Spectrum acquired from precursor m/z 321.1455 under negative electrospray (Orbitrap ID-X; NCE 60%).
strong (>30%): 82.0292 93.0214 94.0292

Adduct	[M-H]-
Formula	C16H22N2O5
Smiles	COC(=O)CCCNC(=O)c1ccnc(OC2CCOCC2)c1
